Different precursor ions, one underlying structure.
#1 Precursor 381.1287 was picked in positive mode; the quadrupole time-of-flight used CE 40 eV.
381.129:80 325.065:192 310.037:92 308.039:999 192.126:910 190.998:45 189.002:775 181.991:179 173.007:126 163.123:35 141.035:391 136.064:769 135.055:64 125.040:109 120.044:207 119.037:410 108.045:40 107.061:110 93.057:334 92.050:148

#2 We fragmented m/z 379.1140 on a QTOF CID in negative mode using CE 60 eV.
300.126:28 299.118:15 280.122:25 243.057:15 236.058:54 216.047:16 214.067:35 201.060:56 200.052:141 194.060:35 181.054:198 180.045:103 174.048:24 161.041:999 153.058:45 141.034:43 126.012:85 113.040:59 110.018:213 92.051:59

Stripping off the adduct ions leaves 380.1214 from 381.1287 as [M+H]+; 380.1213 from 379.1140 as [M-H]-.
Empirical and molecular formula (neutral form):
C18H21FN2O4S
Annotate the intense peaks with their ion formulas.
from the [M+H]+ precursor, 308.039 C14H11FNO4S+; 192.126 C11H16N2O+; 189.002 C7H6FO3S+; 119.037 C7H5NO+; 93.057 C6H7N+
Translate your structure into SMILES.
COc1ccc(S(=O)(=O)Nc2ccc(C(=O)NCC(C)C)cc2)c(F)c1
